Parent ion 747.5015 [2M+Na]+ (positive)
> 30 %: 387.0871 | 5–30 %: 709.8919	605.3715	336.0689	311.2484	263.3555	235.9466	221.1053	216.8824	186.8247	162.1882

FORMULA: C21H34N2O3
SMILES: CCC(COC)NC(=O)C1CCCN1C(=O)C12CC3CC(CC(C3)C1)C2
NAME: 1-(adamantane-1-carbonyl)-N-(1-methoxybutan-2-yl)pyrrolidine-2-carboxamide
INSTRUMENT: Bruker timsTOF Pro 2
COLLISION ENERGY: 60 eV
CCS: 263.0
